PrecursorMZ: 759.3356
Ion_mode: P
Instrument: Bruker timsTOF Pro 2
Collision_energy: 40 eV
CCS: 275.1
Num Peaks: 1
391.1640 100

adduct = [2M+Na]+
formula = C21H24N2O4
fragments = 391.1640 C21H24N2NaO4+
